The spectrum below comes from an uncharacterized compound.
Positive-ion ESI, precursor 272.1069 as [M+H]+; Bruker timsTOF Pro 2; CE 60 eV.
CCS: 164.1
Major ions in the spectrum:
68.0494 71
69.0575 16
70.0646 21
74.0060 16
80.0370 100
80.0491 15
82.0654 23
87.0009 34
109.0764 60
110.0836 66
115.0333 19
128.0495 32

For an [M+H]+ ion, the uncharged species has mass 272.1069 - 1.0073 = 271.0996 Da.
Against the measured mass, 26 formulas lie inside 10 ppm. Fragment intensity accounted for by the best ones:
C11H17N3O3S +2.1 ppm, 100%
C6H12F3N7O2 -3.1 ppm, 97%
C9H14FN7S -7.1 ppm, 100%
Equal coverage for C11H17N3O3S and C9H14FN7S in the MS/MS; the formula we report is C11H17N3O3S (+2.1 ppm, RDBE 5).
Peak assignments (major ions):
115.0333 C4H7N2S+, loss of C7H11NO3
110.0836 C6H10N2+, loss of C5H8NO3S
109.0764 C6H9N2+, loss of C5H9NO3S
82.0654 C5H8N+, loss of C6H10N2O3S
80.0370 C4H4N2+, loss of C7H14NO3S
70.0646 C4H8N+, loss of C7H10N2O3S
68.0494 C4H6N+, loss of C7H12N2O3S
Cleaved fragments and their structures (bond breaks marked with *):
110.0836 *c1cn(CC)c(C)n1
109.0764 *c1cn(CC)c(C)n1
80.0370 *c1cn(*)c(C)n1
We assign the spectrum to 1-ethyl-2-methyl-N-[(1R,5S,6R)-3-oxabicyclo[3.1.0]hexan-6-yl]-1H-imidazole-4-sulfonamide, formula C11H17N3O3S, SMILES C1OCC2C1C2NS(=O)(=O)c1cn(CC)c(C)n1.
